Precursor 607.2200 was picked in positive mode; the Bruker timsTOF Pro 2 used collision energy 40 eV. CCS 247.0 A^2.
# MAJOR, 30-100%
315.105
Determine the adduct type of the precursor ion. [2M+Na]+. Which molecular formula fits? C11H15F3N4O2. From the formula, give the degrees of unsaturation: 5.
